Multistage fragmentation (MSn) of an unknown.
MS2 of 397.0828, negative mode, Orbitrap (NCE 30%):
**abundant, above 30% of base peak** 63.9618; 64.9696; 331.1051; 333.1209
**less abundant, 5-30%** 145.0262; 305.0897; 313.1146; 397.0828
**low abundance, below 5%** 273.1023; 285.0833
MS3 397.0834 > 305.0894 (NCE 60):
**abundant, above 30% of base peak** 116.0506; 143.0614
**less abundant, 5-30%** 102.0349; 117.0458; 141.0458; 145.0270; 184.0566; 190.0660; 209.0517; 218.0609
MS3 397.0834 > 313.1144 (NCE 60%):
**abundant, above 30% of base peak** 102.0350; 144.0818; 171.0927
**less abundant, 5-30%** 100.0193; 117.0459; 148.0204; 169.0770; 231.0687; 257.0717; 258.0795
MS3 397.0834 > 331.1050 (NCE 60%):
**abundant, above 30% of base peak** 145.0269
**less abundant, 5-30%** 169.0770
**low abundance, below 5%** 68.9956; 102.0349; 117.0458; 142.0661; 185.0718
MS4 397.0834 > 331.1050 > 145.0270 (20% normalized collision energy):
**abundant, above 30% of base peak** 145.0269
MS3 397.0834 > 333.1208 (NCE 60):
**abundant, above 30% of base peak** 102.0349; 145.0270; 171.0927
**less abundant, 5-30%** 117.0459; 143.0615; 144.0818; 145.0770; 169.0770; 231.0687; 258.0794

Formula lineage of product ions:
C18H16F3N2O3S- -(C2H4O2S)-> C16H12F3N2O-
C18H16F3N2O3S- -(FHO2S)-> C18H15F2N2O-
C18H16F3N2O3S- -(H2O2S)-> C18H14F3N2O- -(C11H10N2O)-> C7H4F3-
C18H16F3N2O3S- -(O2S)-> C18H16F3N2O-
1. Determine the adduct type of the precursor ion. [M-H]-
2. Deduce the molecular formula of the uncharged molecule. C18H17F3N2O3S
3. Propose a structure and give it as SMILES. O=C(Nc1ccc(N2CCCCS2(=O)=O)cc1)c1ccccc1C(F)(F)F
